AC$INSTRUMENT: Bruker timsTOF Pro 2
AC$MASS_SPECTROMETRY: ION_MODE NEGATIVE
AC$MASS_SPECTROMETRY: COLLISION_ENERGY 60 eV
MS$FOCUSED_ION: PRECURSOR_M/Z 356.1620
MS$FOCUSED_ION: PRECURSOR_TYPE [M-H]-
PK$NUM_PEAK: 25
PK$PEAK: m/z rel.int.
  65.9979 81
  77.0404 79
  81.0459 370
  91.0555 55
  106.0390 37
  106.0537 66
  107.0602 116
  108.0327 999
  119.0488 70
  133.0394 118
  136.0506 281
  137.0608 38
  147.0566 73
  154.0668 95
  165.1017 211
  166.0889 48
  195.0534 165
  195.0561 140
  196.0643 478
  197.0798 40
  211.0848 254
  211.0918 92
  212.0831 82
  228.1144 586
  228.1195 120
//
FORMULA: C19H23N3O4
SMILES: O1CCC(n2ncc(C(=O)N(CC(=O)O)Cc3ccccc3)c2C)CC1
